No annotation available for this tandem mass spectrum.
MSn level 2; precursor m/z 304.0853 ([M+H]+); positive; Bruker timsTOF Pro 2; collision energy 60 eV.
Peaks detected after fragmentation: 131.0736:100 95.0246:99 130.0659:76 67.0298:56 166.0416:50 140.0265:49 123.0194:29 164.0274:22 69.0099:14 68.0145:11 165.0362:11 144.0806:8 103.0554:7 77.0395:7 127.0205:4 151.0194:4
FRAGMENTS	166.0416 C9H9ClN+, 131.0736 C9H9N+, 130.0659 C9H8N+, 95.0246 C4H3N2O+, 67.0298 C3H3N2+
FORMULA	C15H14ClN3O2
SMILES	CC1(C)CN(C(=O)c2ccc(=O)[nH]n2)c2cccc(Cl)c21
